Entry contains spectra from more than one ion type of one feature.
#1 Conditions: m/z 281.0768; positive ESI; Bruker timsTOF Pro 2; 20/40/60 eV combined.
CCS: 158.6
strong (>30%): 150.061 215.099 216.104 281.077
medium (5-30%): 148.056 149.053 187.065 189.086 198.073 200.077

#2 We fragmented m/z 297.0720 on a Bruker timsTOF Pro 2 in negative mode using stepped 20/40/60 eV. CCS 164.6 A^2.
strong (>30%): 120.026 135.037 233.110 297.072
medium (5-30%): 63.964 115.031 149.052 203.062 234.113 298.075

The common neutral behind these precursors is 298.0801 from 281.0768 as [M+H-H2O]+, 298.0793 from 297.0720 as [M-H]-.
Question: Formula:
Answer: C13H15FN2O3S
Question: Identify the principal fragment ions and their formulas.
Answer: from the [M-H]- precursor, 233.110 C13H14FN2O-; 149.052 C8H6FN2-; 135.037 C7H4FN2-; 120.026 C7H3FN-; 63.964 O2S-
Question: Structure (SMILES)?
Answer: N#Cc1c(F)cccc1NCC1(O)CCS(=O)(=O)CC1
